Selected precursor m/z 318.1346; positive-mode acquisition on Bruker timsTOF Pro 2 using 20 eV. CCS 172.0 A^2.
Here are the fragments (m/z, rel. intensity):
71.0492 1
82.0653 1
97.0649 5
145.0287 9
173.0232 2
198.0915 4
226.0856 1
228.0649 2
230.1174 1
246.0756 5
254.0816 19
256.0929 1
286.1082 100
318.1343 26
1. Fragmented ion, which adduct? [M+H]+
2. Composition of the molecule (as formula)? C17H19NO5
3. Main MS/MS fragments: 286.1082 C16H16NO4+; 254.0816 C15H12NO3+; 246.0756 C13H12NO4+; 198.0915 C13H12NO+; 145.0287 C9H5O2+; 97.0649 C6H9O+
4. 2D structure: o1c(C(=O)N2CC(OC)CC2COC)cc2ccccc2c1=O
5. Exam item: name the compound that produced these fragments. 3-[(2S,4R)-4-methoxy-2-(methoxymethyl)pyrrolidine-1-carbonyl]-1H-isochromen-1-one
